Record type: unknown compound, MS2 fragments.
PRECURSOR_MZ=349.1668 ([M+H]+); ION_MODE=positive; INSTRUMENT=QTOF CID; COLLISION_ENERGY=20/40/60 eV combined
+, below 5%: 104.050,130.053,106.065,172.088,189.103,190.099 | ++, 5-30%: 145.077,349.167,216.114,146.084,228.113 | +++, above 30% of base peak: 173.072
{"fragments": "228.113 C13H14N3O+; 216.114 C12H14N3O+; 173.072 C10H9N2O+; 146.084 C9H10N2+; 145.077 C9H9N2+", "formula": "C20H20N4O2", "rdbe": "13", "groups": "amide, lactam, benzene ring, imidazole", "smiles": "Cc1nc2cc(C(=O)NC3CCN(c4ccccc4)C3=O)ccc2n1C"}
